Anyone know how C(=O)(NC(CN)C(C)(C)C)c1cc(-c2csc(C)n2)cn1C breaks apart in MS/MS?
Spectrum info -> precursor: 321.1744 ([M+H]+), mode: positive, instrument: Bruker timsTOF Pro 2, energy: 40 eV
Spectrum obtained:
136.022 12
138.038 2
164.017 2
177.049 15 C9H9N2S+
179.065 17 C9H11N2S+
190.020 3 C9H6N2OS+
204.059 4 C10H10N3S+
205.043 100 C10H9N2OS+
304.149 9 C16H22N3OS+
CCS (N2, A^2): 186.8
